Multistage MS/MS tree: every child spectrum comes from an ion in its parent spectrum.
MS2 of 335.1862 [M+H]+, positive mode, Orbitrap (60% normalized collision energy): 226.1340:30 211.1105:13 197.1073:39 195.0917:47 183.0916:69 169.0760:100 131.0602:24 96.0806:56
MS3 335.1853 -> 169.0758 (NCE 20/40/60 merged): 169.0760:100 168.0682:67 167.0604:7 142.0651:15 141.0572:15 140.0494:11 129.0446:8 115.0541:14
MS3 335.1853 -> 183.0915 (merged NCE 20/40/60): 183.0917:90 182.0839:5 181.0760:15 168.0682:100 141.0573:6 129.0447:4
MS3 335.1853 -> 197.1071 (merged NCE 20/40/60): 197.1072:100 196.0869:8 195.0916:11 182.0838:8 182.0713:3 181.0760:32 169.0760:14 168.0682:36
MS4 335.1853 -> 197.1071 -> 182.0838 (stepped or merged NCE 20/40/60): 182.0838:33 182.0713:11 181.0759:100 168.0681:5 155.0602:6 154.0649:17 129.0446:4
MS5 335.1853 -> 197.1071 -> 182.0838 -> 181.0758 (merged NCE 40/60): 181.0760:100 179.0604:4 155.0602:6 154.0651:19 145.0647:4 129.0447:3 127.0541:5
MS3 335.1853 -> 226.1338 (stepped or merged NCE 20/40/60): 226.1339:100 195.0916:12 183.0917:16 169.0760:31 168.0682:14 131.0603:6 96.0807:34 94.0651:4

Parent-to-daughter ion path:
C20H23N4O+ -(C9H14N2O)-> C11H9N2+
C20H23N4O+ -(C8H12N2O)-> C12H11N2+
C20H23N4O+ -(C7H10N2O)-> C13H13N2+ -(CH3)-> C12H10N2+ -(H)-> C12H9N2+
C20H23N4O+ -(C6H7NO)-> C14H16N3+
1. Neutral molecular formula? C20H22N4O
2. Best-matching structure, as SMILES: c1cnc2nc(C3CCN(Cc4cc(C5CC5)on4)CC3)ccc2c1
